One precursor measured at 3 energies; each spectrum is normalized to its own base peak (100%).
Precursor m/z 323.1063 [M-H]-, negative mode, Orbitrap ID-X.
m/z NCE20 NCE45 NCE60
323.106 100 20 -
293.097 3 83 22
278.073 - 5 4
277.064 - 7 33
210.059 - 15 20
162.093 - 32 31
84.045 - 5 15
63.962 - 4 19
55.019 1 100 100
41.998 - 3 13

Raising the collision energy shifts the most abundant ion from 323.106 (C15H19N2O4S-) to 55.019 (C3H3O-).
FRAGMENTS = 293.097 C14H17N2O3S-, 277.064 C13H13N2O3S-, 210.059 C10H12NO2S-, 84.045 C4H6NO-, 63.962 O2S-, 55.019 C3H3O-, 41.998 CNO-
FORMULA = C15H20N2O4S
SMILES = CN1CCCc2ccc(S(=O)(=O)NC(=O)C3(C)COC3)cc21
